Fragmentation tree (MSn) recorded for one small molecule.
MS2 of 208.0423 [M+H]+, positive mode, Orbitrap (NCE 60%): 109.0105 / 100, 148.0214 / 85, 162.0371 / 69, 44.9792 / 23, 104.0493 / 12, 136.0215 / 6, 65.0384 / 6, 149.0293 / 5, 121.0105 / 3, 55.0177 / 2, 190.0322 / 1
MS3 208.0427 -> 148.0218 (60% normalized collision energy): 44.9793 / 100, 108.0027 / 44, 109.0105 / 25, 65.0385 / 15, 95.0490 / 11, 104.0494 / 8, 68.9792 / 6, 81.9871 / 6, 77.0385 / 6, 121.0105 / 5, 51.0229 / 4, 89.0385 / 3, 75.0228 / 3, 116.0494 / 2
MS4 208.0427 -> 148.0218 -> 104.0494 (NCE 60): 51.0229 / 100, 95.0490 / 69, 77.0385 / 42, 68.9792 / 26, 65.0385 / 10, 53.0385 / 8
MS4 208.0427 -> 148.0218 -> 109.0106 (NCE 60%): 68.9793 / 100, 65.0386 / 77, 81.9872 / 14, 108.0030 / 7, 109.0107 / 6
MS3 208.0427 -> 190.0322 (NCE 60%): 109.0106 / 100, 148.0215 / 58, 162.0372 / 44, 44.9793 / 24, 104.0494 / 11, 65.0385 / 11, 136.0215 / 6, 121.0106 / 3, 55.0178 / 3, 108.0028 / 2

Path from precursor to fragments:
C10H10NO2S+ -(C2H4O2)-> C8H6NS+ -(CS)-> C7H6N+
C10H10NO2S+ -(C2H4O2)-> C8H6NS+ -(C2HN)-> C6H5S+
C10H10NO2S+ -(H2O)-> C10H8NOS+
formula: C10H9NO2S
smiles: c1cccc2nc(CCC(=O)O)sc12
